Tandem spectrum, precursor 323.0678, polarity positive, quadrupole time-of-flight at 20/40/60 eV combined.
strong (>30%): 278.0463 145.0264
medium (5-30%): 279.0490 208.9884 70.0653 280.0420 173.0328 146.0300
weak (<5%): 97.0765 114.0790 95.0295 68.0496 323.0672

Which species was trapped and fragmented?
[M+H]+
Neutral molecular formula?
C12H13F3N2O3S
Which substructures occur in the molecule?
amide, sulfonamide, benzene ring, trifluoromethyl
SMILES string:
c1ccc(C(F)(F)F)cc1S(=O)(=O)N(CC=C)CC(N)=O
